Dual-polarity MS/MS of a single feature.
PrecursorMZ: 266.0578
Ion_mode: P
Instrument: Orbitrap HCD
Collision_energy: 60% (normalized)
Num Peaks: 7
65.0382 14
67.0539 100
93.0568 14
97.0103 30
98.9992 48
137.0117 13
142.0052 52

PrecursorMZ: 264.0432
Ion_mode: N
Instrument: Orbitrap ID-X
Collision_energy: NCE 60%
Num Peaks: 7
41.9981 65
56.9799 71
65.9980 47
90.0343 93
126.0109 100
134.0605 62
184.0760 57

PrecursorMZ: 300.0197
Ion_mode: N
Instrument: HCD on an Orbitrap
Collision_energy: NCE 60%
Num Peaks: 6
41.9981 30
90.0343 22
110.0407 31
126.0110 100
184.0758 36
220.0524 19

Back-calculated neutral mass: 265.0505 from 266.0578 as [M+H]+; 265.0505 from 264.0432 as [M-H]-; 265.0503 from 300.0197 as [M+Cl]-.
Question: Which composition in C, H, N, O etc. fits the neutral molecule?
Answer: C13H12ClNO3
Question: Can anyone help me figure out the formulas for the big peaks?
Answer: from the [M-H]- precursor, 184.0760 C12H10NO-; 134.0605 C8H8NO-; 126.0109 C6H5ClN-; 90.0343 C6H4N-; 41.9981 CNO-
Question: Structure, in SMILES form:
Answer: O=C(O)c1ccc(NC(=O)C2CC=CC2)cc1Cl
